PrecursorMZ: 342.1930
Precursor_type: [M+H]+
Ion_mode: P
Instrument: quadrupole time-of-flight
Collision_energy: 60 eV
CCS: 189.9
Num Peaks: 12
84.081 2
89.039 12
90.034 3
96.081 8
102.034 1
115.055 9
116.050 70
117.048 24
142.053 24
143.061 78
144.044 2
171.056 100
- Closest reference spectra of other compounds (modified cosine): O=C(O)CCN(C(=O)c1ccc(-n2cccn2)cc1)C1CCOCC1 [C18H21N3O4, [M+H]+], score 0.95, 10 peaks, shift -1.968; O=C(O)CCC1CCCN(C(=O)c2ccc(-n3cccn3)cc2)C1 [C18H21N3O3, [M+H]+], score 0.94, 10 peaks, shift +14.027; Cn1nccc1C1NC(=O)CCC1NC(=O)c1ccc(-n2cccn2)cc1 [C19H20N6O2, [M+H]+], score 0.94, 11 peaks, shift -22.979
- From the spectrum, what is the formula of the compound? C18H23N5O2
- Exercise: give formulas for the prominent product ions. 171.056 C10H7N2O+; 143.061 C9H7N2+; 116.050 C8H6N+
- Predicted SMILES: CNC(=O)CN1CCC(NC(=O)c2ccc(-n3cccn3)cc2)CC1
